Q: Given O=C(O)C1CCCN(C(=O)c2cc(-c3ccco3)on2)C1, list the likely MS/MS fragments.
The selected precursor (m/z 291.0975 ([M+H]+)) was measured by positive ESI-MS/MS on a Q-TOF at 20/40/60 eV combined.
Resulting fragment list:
(67.0544, 14) C5H7+
(78.0339, 8) C5H4N+
(82.0653, 13) C5H8N+
(84.0808, 14) C5H10N+
(94.0654, 100) C6H8N+
(95.0130, 55) C5H3O2+
(106.0289, 21) C6H4NO+
(110.0602, 14) C6H8NO+
(118.0290, 8) C7H4NO+
(128.0710, 11) C6H10NO2+
(138.0553, 35) C7H8NO2+
(162.0190, 56) C8H4NO3+
(217.0976, 9) C12H13N2O2+
(245.0930, 23) C13H13N2O3+
(273.0876, 70) C14H13N2O4+
(291.0973, 16) C14H15N2O5+
Collision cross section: 162.8
